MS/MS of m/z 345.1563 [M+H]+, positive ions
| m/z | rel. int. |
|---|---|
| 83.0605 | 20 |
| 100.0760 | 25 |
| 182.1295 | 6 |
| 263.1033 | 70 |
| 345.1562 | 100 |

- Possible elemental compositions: C17H20N4O4 (+1.7 ppm), C20H19F3N2 (-2.9 ppm), C11H21N8O3P (+4.7 ppm), C14H26F2O5S (+6.2 ppm); 61 CHNOPSFCl formulas within 10 ppm
- Top-ranked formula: C17H20N4O4
- PRECURSOR_FORMULA: C17H21N4O4+
- Major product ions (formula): 263.1033 C13H15N2O4+, 182.1295 C9H16N3O+, 100.0760 C5H10NO+, 83.0605 C4H7N2+
- Diagnostic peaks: 100.0760 = methylene-morpholinium
- Compound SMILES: Cn1cc(C2(C)CN(C(=O)Cc3cccc([N+](=O)[O-])c3)CCO2)cn1
- Which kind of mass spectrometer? Bruker timsTOF Pro 2
- Energy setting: 20 eV
- CCS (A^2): 171.6
